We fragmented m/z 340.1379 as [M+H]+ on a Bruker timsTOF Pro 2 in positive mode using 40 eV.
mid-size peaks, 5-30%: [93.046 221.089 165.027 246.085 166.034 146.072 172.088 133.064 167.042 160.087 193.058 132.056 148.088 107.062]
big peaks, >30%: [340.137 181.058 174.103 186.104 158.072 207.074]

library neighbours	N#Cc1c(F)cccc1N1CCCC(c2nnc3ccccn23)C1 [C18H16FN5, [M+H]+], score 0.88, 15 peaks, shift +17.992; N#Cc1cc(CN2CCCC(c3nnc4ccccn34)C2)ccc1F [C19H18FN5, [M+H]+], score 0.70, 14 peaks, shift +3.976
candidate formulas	C11H21F4NO6 (+0.4 ppm), C14H27Cl2N3S (+1.0 ppm), C18H15F2N5 (+3.2 ppm), C17H19F2NO4 (+7.1 ppm); 49 CHNOPSFCl formulas within 10 ppm
formula	C18H15F2N5
smiles	c1cccc2nnc(C3CCCN(c4c(F)cc(C#N)cc4F)C3)n12
